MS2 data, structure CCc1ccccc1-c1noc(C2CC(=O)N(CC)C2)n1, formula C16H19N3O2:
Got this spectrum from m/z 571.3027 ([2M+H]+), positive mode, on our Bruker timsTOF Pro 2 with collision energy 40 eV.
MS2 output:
112.0765 , 40
130.0627 , 4
140.0691 , 31
147.0928 , 27
201.1021 , 42
229.0991 , 13
286.1548 , 100
